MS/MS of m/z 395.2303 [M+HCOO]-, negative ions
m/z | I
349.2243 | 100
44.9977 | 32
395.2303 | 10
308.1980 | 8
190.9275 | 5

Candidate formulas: C18H30N4O3 (+0.9 ppm), C11H30N10OS (-1.1 ppm), C18H38O2S2 (+2.2 ppm); 10 CHNOPSFCl formulas within 5 ppm. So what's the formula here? C18H30N4O3. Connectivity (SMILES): CCc1onc(C)c1NC(=O)NCC1(N2CCOCC2)CCCCC1. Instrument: Orbitrap ID-X. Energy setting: NCE 15.
